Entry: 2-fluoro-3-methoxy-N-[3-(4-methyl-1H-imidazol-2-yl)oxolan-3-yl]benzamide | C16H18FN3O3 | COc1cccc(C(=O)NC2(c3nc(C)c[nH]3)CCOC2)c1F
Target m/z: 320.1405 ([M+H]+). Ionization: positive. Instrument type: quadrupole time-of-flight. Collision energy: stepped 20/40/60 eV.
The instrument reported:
high [30-100%]: m/z 123.093 / 151.088 / 320.141 [C16H19FN3O3+]
mid [5-30%]: m/z 95.062 / 109.077 / 121.077 / 122.085 / 123.056 / 153.036 [C8H6FO2+] / 170.062 [C8H9FNO2+]
low [0-5%]: m/z 127.056 [C7H8FO+] / 133.077
Ion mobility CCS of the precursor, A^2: 174.8
